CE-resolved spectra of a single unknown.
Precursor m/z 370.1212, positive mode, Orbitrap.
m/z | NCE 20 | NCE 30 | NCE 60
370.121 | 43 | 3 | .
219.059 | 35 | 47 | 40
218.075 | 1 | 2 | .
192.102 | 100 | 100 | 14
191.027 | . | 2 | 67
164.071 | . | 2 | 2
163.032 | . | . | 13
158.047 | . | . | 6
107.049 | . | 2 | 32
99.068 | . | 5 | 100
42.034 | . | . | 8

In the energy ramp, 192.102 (C11H14NO2+) starts as the base peak and 99.068 (C5H9NO+) ends as it.
Q: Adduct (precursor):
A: [M+H]+
Q: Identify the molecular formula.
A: C19H19N3O3S
Q: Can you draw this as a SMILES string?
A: O=C(COc1ccccc1)NCCCn1nc(-c2cccs2)ccc1=O
